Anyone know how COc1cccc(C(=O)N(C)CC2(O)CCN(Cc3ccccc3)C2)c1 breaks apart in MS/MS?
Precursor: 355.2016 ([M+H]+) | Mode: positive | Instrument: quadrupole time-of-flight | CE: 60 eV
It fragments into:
65.0388, 28 / 77.0387, 128 / 91.0545, 1000 / 92.0259, 68 / 107.0494, 170 /
135.0443, 113
Collision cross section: 184.9
